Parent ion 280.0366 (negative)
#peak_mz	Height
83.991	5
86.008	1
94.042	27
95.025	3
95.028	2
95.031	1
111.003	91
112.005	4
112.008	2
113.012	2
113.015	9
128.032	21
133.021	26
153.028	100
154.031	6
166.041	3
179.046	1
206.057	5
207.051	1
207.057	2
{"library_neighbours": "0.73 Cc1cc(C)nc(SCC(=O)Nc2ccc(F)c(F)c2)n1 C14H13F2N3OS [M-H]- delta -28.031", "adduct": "[M-H]-", "formula": "C12H9F2N3OS", "smiles": "O=C(CSc1ncccn1)Nc1ccc(F)c(F)c1", "instrument": "Bruker timsTOF Pro 2", "collision_energy": "60 eV", "ccs": "161.5"}
